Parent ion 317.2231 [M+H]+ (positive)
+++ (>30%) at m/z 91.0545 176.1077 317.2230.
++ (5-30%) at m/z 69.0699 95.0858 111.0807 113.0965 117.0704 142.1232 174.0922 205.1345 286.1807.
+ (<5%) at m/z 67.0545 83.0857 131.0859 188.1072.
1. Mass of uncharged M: 316.2151
2. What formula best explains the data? C19H28N2O2
3. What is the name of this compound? 1-methyl-4-({[1-(oxan-4-yl)ethyl]amino}methyl)-5-phenylpyrrolidin-2-one
4. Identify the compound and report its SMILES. CC(NCC1CC(=O)N(C)C1c1ccccc1)C1CCOCC1
5. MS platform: Bruker timsTOF Pro 2
6. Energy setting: 20/40/60 eV combined
7. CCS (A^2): 176.1
